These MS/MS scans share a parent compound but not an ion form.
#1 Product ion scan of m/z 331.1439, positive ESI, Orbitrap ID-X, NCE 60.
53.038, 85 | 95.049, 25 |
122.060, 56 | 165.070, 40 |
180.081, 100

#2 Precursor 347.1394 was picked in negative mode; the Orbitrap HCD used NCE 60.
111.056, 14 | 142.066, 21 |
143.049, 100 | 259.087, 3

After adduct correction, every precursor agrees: 348.1472 from 331.1439 as [M+H-H2O]+, 348.1467 from 347.1394 as [M-H]-.
Best-fit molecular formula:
C21H20N2O3
Which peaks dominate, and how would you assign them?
from the [M+H-H2O]+ precursor, 122.060 C7H8NO+, 95.049 C6H7O+
Predicted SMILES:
CCOc1cccc(C=NNC(=O)COc2ccc3ccccc3c2)c1
